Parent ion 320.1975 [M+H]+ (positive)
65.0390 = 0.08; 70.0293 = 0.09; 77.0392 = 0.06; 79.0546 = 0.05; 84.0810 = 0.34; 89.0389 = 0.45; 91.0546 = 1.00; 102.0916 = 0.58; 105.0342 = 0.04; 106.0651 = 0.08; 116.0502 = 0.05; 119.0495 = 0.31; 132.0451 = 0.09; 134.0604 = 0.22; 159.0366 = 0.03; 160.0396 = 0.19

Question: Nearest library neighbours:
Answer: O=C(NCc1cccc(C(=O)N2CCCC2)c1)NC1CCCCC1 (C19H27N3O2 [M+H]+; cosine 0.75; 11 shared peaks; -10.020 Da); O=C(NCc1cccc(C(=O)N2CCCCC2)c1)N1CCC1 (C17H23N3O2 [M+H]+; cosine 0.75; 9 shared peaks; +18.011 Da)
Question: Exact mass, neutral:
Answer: 319.1896
Question: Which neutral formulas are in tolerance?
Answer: C14H26FN3O4 (-1.6 ppm), C17H25N3O3 (+2.0 ppm), C15H30NO4P (-3.2 ppm), C12H25F4N3O2 (+6.1 ppm), C17H28ClF2N (+7.5 ppm); 16 CHNOPSFCl formulas within 10 ppm
Question: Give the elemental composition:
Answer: C17H25N3O3
Question: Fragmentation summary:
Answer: 160.0396 C9H6NO2+, 134.0604 C8H8NO+, 132.0451 C8H6NO+, 119.0495 C8H7O+, 102.0916 C5H12NO+, 91.0546 C7H7+, 89.0389 C7H5+, 84.0810 C5H10N+
Question: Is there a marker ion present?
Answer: 91.0546 = benzyl/tropylium, 77.0392 = phenyl
Question: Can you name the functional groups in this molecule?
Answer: amide; urea; benzene ring; morpholine
Question: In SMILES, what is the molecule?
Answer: CC(C)NC(=O)c1cccc(CNC(=O)N2CCOC(C)C2)c1
Question: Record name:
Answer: 2-methyl-N-({3-[(propan-2-yl)carbamoyl]phenyl}methyl)morpholine-4-carboxamide
Question: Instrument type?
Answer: Bruker timsTOF Pro 2
Question: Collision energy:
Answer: 60 eV
Question: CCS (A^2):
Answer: 178.9
